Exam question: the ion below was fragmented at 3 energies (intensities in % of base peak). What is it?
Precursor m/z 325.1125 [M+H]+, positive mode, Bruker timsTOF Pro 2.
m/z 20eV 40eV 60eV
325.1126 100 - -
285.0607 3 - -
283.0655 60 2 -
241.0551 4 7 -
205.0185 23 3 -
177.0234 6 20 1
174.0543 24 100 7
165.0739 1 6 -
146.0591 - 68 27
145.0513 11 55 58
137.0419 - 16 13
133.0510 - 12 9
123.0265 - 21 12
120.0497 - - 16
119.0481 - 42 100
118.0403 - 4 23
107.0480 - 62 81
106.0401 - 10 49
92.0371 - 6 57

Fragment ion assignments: 283.0655 C14H11N4OS+, 205.0185 C8H5N4OS+, 177.0234 C7H5N4S+, 174.0543 C8H6N4O+, 145.0513 C7H5N4+, 137.0419 C8H9S+, 133.0510 C6H5N4+, 123.0265 C7H7S+. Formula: C17H16N4OS. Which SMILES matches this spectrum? CC(C)c1ccc(SCc2cc(O)n3ncc(C#N)c3n2)cc1. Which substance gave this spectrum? 7-hydroxy-5-({[4-(propan-2-yl)phenyl]sulfanyl}methyl)pyrazolo[1,5-a]pyrimidine-3-carbonitrile.
